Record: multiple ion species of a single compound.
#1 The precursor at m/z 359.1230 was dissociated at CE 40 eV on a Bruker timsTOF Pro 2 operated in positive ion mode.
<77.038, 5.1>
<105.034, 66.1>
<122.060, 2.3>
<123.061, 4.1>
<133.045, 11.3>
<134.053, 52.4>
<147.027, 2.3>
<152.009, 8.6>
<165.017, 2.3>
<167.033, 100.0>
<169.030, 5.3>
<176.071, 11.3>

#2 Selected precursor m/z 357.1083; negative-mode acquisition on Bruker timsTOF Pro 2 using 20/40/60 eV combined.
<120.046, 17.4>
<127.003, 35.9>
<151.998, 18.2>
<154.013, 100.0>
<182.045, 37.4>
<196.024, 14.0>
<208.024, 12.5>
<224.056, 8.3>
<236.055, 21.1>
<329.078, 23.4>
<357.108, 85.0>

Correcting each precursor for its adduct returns 358.1157 from 359.1230 as [M+H]+; 358.1156 from 357.1083 as [M-H]-.
Predicted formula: C19H19FN2O2S. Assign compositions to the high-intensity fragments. from the [M-H]- precursor, 329.078 C17H14FN2O2S-, 236.055 C12H11FNOS-, 182.045 C9H9FNS-, 154.013 C7H5FNS-, 127.003 C6H4FS-. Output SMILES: C(=O)(CCNC(=O)c1ccccc1)NC1CCSc2c(F)cccc21.
